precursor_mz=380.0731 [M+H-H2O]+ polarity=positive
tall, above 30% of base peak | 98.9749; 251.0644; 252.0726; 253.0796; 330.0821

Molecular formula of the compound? C19H16ClN5OS. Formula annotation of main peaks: 253.0796 C15H13N2S+; 252.0726 C15H12N2S+; 251.0644 C15H11N2S+. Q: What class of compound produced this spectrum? Organonitrogen compounds / Amines. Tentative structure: CC(O)(C#Cc1ccc2c(c1)N(c1nc(N)ncc1Cl)CC2)c1nccs1. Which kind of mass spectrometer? Orbitrap ID-X. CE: NCE 45%.
